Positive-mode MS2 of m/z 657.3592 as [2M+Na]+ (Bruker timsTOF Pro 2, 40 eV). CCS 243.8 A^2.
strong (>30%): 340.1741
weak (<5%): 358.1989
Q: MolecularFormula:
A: C16H23N5O2
